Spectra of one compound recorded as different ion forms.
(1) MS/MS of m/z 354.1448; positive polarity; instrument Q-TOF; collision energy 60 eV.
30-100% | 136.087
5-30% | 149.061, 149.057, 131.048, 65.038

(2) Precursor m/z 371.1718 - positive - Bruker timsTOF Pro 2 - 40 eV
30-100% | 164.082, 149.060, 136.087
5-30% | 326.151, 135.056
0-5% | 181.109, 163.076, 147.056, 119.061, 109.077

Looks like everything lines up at 370.1641 from 354.1448 as [M+H-NH3]+; 370.1645 from 371.1718 as [M+H]+ neutral.
FORMULA	C19H22N4O4
FRAGMENTS	from the [M+H-NH3]+ precursor, 149.061 C9H9O2+; 136.087 C7H10N3+; 131.048 C9H7O+; 65.038 C5H5+
SMILES	Cn1ncc2c1CCN(C(=O)CCc1ccc3c(c1)OCCO3)C2C(N)=O
